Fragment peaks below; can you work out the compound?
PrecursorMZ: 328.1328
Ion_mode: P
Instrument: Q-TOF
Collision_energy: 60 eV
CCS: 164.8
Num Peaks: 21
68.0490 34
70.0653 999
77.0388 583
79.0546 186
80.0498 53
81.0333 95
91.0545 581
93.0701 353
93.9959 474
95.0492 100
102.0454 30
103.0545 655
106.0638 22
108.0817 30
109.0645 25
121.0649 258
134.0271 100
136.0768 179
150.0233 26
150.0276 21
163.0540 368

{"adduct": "[M+H]+", "formula": "C14H21N3O4S", "smiles": "CNC(=O)C1CCCN1S(=O)(=O)N1CCCC1c1ccco1"}
